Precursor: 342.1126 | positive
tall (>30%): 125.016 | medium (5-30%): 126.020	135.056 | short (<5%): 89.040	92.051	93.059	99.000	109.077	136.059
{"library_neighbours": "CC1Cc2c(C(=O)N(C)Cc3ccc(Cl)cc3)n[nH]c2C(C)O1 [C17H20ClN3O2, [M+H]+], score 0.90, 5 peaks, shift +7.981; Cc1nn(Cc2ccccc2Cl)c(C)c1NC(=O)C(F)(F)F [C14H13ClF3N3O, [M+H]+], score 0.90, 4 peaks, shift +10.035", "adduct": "[M+H]+", "formula": "C17H16ClN5O", "fragments": "125.016 C7H6Cl+; 93.059 C6H7N+", "rdbe": "12", "groups": "urea; benzene ring; pyridine; pyrazole; aryl chloride", "smiles": "O=C(NCc1cccnc1)Nc1cnn(Cc2ccc(Cl)cc2)c1", "instrument": "Bruker timsTOF Pro 2", "collision_energy": "40 eV", "ccs": "186.7"}
